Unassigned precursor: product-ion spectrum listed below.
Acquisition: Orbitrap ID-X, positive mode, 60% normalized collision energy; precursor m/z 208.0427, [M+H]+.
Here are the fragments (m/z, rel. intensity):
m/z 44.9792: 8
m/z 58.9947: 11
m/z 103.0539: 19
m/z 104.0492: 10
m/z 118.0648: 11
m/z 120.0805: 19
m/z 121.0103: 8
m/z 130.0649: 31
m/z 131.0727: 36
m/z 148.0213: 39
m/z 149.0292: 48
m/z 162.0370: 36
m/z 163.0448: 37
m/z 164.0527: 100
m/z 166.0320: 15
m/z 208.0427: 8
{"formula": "C10H9NO2S", "rdbe": "7", "smiles": "Cc1ccnc2sc(C(=O)O)c(C)c12"}
